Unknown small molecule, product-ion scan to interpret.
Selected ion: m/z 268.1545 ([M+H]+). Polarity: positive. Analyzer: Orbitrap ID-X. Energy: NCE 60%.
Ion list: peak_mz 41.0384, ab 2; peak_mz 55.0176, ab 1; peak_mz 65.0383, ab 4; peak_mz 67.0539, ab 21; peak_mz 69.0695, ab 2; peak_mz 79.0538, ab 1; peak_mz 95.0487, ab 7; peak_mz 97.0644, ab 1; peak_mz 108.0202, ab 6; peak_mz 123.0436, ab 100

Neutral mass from [M+H]+: 268.1545 - 1.0073 = 267.1472 Da.
7 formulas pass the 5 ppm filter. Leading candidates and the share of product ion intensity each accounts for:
C14H21NO4 +0.6 ppm, 100%
C9H22ClN5O2 +3.8 ppm, 71%
C15H17N5 -4.4 ppm, 21%
Best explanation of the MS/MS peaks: C14H21NO4 (+0.6 ppm, RDBE 5).
Fragment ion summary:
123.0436 C7H7O2+, loss of C7H15NO2
108.0202 C6H4O2+, loss of C8H18NO2
95.0487 C6H7O+, loss of C8H15NO3
67.0539 C5H7+, loss of C9H15NO4
65.0383 C5H5+, loss of C9H17NO4
Matched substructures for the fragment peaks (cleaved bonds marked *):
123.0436 *C(=O)c1ccoc1CC
108.0202 *Cc1occc1C(*)=O
95.0487 *c1ccoc1CC
The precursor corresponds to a C14H21NO4 species with structure CCc1occc1C(=O)N(C)CC1(O)CCOCC1.
